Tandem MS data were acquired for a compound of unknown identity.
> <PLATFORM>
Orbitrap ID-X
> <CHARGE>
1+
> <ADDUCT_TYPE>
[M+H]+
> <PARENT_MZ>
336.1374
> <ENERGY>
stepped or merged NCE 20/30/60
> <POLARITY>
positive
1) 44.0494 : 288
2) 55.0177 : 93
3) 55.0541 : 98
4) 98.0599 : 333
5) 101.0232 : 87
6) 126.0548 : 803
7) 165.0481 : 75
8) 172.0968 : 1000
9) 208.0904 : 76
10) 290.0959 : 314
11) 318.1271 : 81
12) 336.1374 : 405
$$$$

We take [M+H]+, so the intact neutral weighs 336.1374 - 1.0073 = 335.1301 Da.
31 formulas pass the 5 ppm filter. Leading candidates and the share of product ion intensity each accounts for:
C15H23ClFNO4 +0.5 ppm, 95%
C16H21N3O3S -0.7 ppm, 100%
C14H23FNO5P +1.0 ppm, 86%
C13H19F2N3O5 +2.5 ppm, 95%
C13H22FN3O4S -4.1 ppm, 88%
Unlike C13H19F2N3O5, C16H21N3O3S can explain m/z 165.0481, namely as C8H9N2S+.
Result: C16H21N3O3S explains the most MS/MS signal at -0.7 ppm, RDBE 8.
Major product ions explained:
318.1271 C16H20N3O2S+, loss of water (H2O)
290.0959 C14H16N3O2S+, loss of ethanol (C2H6O)
172.0968 C8H14NO3+, loss of C8H8N2S
126.0548 C6H8NO2+, loss of C10H14N2OS
101.0232 C4H5O3+, loss of C12H17N3S
98.0599 C5H8NO+, loss of C11H14N2O2S
55.0541 C4H7+, loss of C12H15N3O3S
55.0177 C3H3O+, loss of C13H19N3O2S
44.0494 C2H6N+, loss of C14H16N2O3S
Bond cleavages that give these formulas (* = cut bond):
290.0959 *C(=O)CCC(=O)NCCn1nc(-c2cccs2)cc1C
172.0968 *CCNC(=O)CCC(=O)OCC
126.0548 *CCNC(=O)CCC(*)=O
101.0232 *OC(=O)CCC(*)=O
Verdict: CCOC(=O)CCC(=O)NCCn1nc(-c2cccs2)cc1C (formula C16H21N3O3S).
Other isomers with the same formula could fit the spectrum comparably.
